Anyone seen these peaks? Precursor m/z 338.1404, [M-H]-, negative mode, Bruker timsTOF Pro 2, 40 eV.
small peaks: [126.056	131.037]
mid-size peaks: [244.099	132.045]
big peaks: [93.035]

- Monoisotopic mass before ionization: 339.1471
- Which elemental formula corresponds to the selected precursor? C20H20NO4-
- What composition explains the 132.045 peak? C8H6NO-
- Loss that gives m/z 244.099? C6H6O
- Deduce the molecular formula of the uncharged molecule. C20H21NO4
- double_bond_equivalents: 11
- Structure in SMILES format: O=C(O)C1CCN(C(=O)c2ccccc2COc2ccccc2)CC1
